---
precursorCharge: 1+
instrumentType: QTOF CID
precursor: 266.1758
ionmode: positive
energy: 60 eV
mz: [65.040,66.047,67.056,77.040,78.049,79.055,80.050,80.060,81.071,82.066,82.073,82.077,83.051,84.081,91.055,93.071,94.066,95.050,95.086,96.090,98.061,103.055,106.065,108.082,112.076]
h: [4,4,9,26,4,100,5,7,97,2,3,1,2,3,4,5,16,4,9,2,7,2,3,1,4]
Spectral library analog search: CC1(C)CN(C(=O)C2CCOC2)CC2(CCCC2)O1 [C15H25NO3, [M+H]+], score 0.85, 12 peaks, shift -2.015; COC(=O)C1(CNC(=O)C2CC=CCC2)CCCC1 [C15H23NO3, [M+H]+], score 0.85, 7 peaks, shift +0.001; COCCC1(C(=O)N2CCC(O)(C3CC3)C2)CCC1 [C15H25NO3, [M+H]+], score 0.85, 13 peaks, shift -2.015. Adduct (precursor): [M+H]+. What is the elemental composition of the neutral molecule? C15H23NO3. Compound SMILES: C1CC(C(=O)O)CCC1NC(=O)C1(CC=C)CCC1.
